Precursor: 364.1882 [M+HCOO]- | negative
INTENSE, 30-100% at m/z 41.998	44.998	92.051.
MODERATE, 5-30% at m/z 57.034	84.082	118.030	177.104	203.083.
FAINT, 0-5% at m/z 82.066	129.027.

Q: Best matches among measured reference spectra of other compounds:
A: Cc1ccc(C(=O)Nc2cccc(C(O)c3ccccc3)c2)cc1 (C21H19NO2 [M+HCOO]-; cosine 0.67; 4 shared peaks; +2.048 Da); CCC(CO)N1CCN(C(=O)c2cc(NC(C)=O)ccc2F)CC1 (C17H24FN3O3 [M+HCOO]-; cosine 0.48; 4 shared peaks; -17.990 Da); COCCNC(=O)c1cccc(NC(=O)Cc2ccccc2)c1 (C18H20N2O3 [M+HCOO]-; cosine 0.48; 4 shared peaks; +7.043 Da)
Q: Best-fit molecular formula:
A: C17H25N3O3
Q: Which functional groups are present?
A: amide; urea; benzene ring
Q: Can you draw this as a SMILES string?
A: CCCNC(=O)c1cccc(NC(=O)N2CCOCC(C)C2)c1
Q: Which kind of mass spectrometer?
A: Orbitrap ID-X
Q: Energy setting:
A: NCE 60
